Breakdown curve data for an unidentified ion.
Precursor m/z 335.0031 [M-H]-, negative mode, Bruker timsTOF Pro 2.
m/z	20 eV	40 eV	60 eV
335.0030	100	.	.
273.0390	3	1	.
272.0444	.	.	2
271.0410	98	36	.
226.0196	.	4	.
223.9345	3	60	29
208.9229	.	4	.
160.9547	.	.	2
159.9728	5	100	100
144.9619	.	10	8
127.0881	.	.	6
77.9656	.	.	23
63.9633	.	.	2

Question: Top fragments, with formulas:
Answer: 223.9345 C6H4Cl2NO2S-; 144.9619 C6H3Cl2-; 77.9656 NO2S-
Question: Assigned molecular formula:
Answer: C12H14Cl2N2O3S
Question: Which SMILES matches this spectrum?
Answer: NC(=O)C1(NS(=O)(=O)c2cc(Cl)cc(Cl)c2)CCCC1
